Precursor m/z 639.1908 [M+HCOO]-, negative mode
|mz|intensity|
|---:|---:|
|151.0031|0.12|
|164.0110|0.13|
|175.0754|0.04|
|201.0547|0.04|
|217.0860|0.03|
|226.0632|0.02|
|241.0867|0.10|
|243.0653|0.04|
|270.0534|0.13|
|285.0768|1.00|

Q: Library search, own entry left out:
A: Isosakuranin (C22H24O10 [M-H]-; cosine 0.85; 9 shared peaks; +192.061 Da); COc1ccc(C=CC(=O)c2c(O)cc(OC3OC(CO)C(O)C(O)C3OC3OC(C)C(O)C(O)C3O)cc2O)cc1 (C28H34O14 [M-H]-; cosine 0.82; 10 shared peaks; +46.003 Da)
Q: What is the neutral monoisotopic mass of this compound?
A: 594.1949
Q: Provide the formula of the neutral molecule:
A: C28H34O14
Q: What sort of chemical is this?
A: Phenylpropanoids and polyketides / Flavonoids
Q: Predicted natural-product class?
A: Shikimates and Phenylpropanoids; Flavonoids
Q: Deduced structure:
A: c1cc(C2CC(=O)c3c(O)cc(OC4OC(CO)C(O)C(O)C4OC4OC(C)C(O)C(O)C4O)cc3O2)ccc1OC
Q: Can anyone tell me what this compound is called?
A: Poncirin
Q: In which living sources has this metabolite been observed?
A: Citrus maxima, Citrus trifoliata and others
Q: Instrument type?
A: Orbitrap ID-X
Q: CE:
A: NCE 60%
